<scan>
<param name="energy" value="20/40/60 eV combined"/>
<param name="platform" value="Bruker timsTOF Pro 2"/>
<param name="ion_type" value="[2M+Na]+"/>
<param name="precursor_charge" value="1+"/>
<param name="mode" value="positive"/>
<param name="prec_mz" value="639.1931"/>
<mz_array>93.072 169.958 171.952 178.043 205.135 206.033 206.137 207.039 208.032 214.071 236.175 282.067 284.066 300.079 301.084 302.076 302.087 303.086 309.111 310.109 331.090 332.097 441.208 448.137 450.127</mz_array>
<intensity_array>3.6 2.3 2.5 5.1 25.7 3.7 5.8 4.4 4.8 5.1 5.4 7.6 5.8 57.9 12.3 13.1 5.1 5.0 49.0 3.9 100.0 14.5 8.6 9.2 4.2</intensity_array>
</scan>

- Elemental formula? C15H12N6O2
- Key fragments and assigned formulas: 214.071 C10H8N5O+, 207.039 C8H4N6Na+
- What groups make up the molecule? benzene ring; pyrimidine
- Any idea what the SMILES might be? Cc1cnc(Cn2cnc3c(nnn3-c3ccccc3)c2=O)o1
